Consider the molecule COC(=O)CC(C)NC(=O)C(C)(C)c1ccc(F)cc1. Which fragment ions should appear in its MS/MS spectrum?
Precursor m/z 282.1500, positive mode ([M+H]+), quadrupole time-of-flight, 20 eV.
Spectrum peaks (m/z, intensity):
STRONG (30-100%) | 137.077 [C9H10F+]
MEDIUM (5-30%) | 208.114 [C12H15FNO+] 250.125 [C14H17FNO2+] 282.151 [C15H21FNO3+]
WEAK (0-5%) | 109.045 [C7H6F+] 118.086 [C5H12NO2+] 182.098 [C10H13FNO+]
